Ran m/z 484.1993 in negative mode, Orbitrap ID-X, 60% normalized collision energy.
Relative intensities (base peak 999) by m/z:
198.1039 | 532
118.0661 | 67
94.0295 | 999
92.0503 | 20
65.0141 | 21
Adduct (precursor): [M+HCOO]-
What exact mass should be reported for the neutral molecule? 439.2008
Which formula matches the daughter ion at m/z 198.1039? C12H12N3-
Best-fit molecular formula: C26H25N5O2
What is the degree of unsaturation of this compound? 17
Detected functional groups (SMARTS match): urea, benzene ring, pyridine, pyrazole
Inferred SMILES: O=C(Nc1cc(C2CC2)nn1-c1ccccc1)NC(Cn1ccccc1=O)c1ccccc1
